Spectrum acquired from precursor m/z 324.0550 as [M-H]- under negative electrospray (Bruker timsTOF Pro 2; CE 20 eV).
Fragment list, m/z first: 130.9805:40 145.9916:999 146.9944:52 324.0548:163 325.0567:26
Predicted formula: C14H15NO6S
Molecular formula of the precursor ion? C14H14NO6S-
Best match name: 3-(furan-3-sulfonamido)-3-(4-methoxyphenyl)propanoic acid
Connectivity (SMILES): COc1ccc(C(CC(=O)O)NS(=O)(=O)c2ccoc2)cc1
